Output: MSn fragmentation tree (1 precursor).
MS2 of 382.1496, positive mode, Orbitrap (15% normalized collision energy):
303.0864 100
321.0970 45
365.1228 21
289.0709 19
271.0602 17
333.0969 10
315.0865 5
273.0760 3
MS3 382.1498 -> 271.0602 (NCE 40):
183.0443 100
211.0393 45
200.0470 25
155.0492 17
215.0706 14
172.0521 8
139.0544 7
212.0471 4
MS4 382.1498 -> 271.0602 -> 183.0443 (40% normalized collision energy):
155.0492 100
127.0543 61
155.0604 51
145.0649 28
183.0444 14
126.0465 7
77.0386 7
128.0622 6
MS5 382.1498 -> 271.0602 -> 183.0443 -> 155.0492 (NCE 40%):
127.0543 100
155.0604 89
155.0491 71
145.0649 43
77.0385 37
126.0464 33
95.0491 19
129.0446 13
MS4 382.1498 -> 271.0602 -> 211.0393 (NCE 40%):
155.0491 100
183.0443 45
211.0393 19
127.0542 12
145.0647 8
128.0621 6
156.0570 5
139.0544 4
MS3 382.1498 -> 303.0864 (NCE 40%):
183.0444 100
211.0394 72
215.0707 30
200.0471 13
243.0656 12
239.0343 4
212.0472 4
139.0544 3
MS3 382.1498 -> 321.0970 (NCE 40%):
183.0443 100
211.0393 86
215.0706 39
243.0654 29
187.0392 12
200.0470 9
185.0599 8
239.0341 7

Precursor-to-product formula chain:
C18H24NO8+ -(C3H13NO3)-> C15H11O5+ -(C3H4O3)-> C12H7O2+ -(CO)-> C11H7O+
C18H24NO8+ -(C3H13NO3)-> C15H11O5+ -(C2H4O2)-> C13H7O3+
C18H24NO8+ -(C2H9NO2)-> C16H15O6+
C18H24NO8+ -(C2H7NO)-> C16H17O7+
- Adduct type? [M+NH4]+
- Empirical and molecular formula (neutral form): C18H20O8
- Any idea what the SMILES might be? COC(=O)CC1CC2(C(=O)c3c(O)cccc3C2(O)C(=O)OC)C(C)O1
